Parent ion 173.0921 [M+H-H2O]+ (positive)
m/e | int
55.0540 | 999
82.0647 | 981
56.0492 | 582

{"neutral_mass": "190.0954", "formula": "C7H14N2O4", "fragments": "82.0647 C5H8N+; 56.0492 C3H6N+; 55.0540 C4H7+", "np_class": "Amino acids and Peptides > Small peptides > Aminoacids", "groups": "carboxylic acid, primary amine", "smiles": "NC(CCCC(N)C(=O)O)C(=O)O", "name": "2,6-Diaminopimelic acid", "instrument": "Orbitrap ID-X", "collision_energy": "NCE 60%"}
